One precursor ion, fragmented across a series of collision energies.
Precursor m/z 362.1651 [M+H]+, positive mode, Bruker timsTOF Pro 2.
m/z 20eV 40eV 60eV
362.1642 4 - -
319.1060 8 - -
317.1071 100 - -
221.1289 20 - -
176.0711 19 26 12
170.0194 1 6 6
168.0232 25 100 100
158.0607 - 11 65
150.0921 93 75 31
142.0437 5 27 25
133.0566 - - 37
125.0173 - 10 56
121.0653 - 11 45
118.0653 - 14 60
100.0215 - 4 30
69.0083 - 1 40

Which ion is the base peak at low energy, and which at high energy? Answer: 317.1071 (C15H17N4O2S+) and 168.0232 (C6H6N3OS+), respectively.
Main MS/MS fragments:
317.1071 C15H17N4O2S+; 221.1289 C12H17N2O2+; 176.0711 C10H10NO2+; 168.0232 C6H6N3OS+; 158.0607 C10H8NO+; 150.0921 C9H12NO+; 142.0437 C5H8N3S+; 125.0173 C5H5N2S+
Formula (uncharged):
C17H23N5O2S
Putative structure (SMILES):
COc1ccc(C(CNC(=O)Nc2nnc(C3CC3)s2)N(C)C)cc1
